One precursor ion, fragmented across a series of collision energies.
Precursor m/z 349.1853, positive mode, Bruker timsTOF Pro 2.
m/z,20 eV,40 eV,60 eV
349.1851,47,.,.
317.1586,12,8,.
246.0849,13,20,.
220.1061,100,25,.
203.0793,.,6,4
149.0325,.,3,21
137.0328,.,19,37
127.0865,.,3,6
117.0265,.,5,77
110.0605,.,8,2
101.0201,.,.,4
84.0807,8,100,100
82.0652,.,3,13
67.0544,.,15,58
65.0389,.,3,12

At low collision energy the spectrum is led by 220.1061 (C9H13F3N3+); at high energy, 84.0807 (C5H10N+) takes over.
Which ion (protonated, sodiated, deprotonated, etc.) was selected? [M+H]+. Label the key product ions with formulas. 317.1586 C14H20F3N4O+, 246.0849 C10H11F3N3O+, 220.1061 C9H13F3N3+, 149.0325 C5H4F3N2+, 137.0328 C4H4F3N2+, 84.0807 C5H10N+, 82.0652 C5H8N+, 67.0544 C5H7+. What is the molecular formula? C15H23F3N4O2. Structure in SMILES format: CCC(COC)NC(=O)N1CCC(n2ccc(C(F)(F)F)n2)CC1.
